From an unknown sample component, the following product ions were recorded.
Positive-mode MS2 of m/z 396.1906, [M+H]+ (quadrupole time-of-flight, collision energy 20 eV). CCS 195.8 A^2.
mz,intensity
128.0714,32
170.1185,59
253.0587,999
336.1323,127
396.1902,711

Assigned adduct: [M+H]+. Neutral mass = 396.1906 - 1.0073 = 395.1833 Da.
Filtering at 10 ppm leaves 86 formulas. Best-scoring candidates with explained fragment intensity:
C16H26N7O3P -0.4 ppm, 100%
C17H26ClN7O2 -0.8 ppm, 100%
C22H25N3O4 -3.0 ppm, 100%
C20H24F3N3O2 +3.2 ppm, 100%
C18H21N9O2 +3.8 ppm, 100%
Fragment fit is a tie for C20H24F3N3O2 and C22H25N3O4. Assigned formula C20H24F3N3O2 (+3.2 ppm, RDBE 9).
What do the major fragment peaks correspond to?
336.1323 C17H17F3N3O+, loss of C3H8O
253.0587 C12H8F3N2O+, loss of C8H17NO
170.1185 C9H16NO2+, loss of C11H9F3N2
128.0714 C6H10NO2+, loss of C14H15F3N2
Identified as c1ccc(-n2ncc(C(=O)N3CCCC(OCCC)C3)c2C)cc1C(F)(F)F (molecular formula C20H24F3N3O2).
